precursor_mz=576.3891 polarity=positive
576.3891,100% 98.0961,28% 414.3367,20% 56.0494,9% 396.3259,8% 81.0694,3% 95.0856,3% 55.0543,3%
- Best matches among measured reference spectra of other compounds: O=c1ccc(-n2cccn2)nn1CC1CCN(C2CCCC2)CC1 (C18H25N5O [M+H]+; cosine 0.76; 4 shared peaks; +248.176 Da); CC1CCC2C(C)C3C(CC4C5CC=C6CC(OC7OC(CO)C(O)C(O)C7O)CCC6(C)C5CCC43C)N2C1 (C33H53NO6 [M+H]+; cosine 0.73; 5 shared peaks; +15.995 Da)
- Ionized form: [M+H]+
- From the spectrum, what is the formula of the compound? C33H53NO7
- Product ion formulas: 414.3367 C27H44NO2+, 98.0961 C6H12N+, 56.0494 C3H6N+
- Structural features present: ketone, alcohol, tertiary amine, glycoside, piperidine
- What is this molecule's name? 6-oxocevan-2-yl hexopyranoside
- Molecular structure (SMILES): CC1CCC2C(C)C3CCC4C(CC5C4CC(=O)C4CCC(OC6OC(CO)C(O)C(O)C6O)CC45C)C3CN2C1
- Reported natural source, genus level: Fritillaria
- Instrument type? Orbitrap ID-X, MSn scans merged into one pseudo-MS2
- Collision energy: merged NCE 20/40/60/75
